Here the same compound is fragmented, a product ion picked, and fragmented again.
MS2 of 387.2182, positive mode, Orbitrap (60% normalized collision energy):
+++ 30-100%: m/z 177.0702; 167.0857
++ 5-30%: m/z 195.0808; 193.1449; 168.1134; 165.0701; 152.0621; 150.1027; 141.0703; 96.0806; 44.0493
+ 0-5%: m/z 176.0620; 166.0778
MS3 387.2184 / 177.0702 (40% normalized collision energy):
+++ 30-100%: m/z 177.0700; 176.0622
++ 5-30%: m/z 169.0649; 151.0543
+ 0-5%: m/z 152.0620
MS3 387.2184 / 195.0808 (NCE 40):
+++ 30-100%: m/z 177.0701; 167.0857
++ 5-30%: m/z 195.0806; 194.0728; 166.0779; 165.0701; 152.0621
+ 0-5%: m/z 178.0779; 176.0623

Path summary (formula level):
C24H27N4O+, minus C10H18N4O gives C14H9+
C24H27N4O+, minus C10H16N4 gives C14H11O+
- Adduct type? [M+H]+
- Elemental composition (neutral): C24H26N4O
- Which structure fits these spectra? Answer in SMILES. O=C(C1CC1c1ccc2ccccc2c1)N1CCn2c(nnc2C2CCCC2)C1
